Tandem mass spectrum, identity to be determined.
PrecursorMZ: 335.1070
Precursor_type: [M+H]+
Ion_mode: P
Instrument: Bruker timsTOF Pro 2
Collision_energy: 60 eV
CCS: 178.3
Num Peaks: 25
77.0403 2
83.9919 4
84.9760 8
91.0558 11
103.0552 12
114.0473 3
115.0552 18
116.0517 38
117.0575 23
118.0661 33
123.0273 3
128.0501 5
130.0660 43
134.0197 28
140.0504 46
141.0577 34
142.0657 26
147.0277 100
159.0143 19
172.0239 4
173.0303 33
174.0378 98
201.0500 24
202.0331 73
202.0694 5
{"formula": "C16H18N2O4S", "smiles": "COCC(C)(NC(=O)c1csc(-c2ccccc2C)n1)C(=O)O"}
